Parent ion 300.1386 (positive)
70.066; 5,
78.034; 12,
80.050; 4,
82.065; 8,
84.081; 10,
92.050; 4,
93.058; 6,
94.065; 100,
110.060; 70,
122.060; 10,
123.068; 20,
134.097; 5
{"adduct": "[M+H]+", "candidate_formulas": "C13H21N3O3S (+3.2 ppm), C13H21F4NS (-5.9 ppm), C14H14FN7 (+6.2 ppm), C15H22ClNO3 (+8.4 ppm), C13H24ClF2NS (+9.1 ppm); 30 CHNOPSFCl formulas within 10 ppm", "formula": "C13H21N3O3S", "precursor_ion": "C13H22N3O3S+", "fragments": "123.068 C7H9NO+, 122.060 C7H8NO+, 110.060 C6H8NO+, 94.065 C6H8N+, 78.034 C5H4N+", "diagnostic_ions": "84.081 = tetrahydropyridinium (piperidine type)", "name": "N-{1-[(1-methyl-2-oxo-1,2-dihydropyridin-4-yl)methyl]piperidin-3-yl}methanesulfonamide", "smiles": "Cn1ccc(CN2CCCC(NS(C)(=O)=O)C2)cc1=O", "instrument": "Bruker timsTOF Pro 2", "collision_energy": "60 eV", "ccs": "161.1"}
